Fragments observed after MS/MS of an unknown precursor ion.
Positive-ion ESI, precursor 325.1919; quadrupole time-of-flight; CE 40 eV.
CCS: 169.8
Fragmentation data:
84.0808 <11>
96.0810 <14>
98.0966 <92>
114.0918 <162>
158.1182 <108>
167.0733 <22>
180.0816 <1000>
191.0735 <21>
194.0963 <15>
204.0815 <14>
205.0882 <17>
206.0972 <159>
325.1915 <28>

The [M+H]+ assignment implies a neutral mass of 325.1919 - 1.0073 = 324.1846 Da.
My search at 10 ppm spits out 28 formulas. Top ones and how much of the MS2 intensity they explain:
C11H26FN6O2P +2.3 ppm, 95%
C20H24N2O2 +2.6 ppm, 97%
C10H22F2N8O2 +3.8 ppm, 34%
C12H28N4O4S +4.6 ppm, 26%
C13H21FN8O +7.4 ppm, 30%
Result: C20H24N2O2 explains the most MS/MS signal at +2.6 ppm, RDBE 10.
MS2 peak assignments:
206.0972 C15H12N+, loss of C5H13NO2
180.0816 C13H10N+, loss of C7H15NO2
158.1182 C8H16NO2+, loss of C12H9N
114.0918 C6H12NO+, loss of C14H13NO
98.0966 C6H12N+, loss of C14H13NO2
The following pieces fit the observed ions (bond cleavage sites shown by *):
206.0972 *CC(*)Cn1c2ccccc2c2ccccc21
180.0816 *Cn1c2ccccc2c2ccccc21
158.1182 *CC(O)CN1CCC(O)CC1
114.0918 *CN1CCC(O)CC1
Hence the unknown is C(C(O)Cn1c2ccccc2c2ccccc21)N1CCC(O)CC1, corresponding to C20H24N2O2.
